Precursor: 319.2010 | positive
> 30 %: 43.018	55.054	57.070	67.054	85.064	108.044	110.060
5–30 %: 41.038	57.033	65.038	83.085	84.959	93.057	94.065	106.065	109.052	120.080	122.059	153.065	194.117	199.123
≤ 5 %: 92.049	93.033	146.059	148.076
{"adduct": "[M+H]+", "formula": "C18H26N2O3", "precursor_ion": "C18H27N2O3+", "fragments": "110.060 C6H8NO+; 85.064 C5H9O+; 67.054 C5H7+; 55.054 C4H7+; 43.018 C2H3O+", "groups": "urea, benzene ring", "smiles": "O=C(Nc1ccc(OCC2CCCO2)cc1)NC1CCCCC1", "instrument": "Orbitrap ID-X", "collision_energy": "NCE 60"}
